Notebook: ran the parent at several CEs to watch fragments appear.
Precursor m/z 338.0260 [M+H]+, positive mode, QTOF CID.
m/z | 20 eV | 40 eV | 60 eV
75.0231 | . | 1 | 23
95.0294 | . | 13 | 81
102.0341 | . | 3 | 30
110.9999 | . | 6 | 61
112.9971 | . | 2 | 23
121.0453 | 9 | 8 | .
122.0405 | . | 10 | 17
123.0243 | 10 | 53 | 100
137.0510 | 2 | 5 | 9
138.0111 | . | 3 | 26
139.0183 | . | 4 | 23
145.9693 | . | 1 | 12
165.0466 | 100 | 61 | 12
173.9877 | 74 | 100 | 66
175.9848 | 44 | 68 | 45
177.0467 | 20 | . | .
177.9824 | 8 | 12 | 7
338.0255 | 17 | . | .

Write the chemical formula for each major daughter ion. 173.9877 C7H6Cl2N+; 110.9999 C6H4Cl+; 102.0341 C7H4N+; 95.0294 C6H4F+; 75.0231 C6H3+
Chemical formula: C15H10Cl2FN3O
Can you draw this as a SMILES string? c1(-c2nnc(CNc3cc(Cl)ccc3Cl)o2)ccc(F)cc1
Proposed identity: 2,5-dichloro-N-{[5-(4-fluorophenyl)-1,3,4-oxadiazol-2-yl]methyl}aniline
